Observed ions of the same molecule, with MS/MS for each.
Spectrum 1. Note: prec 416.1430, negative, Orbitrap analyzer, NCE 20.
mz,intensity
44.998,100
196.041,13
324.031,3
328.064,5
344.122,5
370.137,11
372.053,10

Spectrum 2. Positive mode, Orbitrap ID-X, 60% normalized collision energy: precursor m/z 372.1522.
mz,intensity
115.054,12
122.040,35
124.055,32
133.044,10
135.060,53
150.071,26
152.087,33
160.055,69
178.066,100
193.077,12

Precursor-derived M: 371.1448 from 416.1430 as [M+HCOO]-; 371.1449 from 372.1522 as [M+H]+.
Formula: C20H19F2N3O2
Fragments: from the [M+HCOO]- precursor, 370.137 C20H18F2N3O2-, 344.122 C18H16F2N3O2-, 196.041 C12H6NO2-
Smiles: O=C(NC1CCN(c2ccccc2F)C1=O)N1CCc2cc(F)ccc2C1
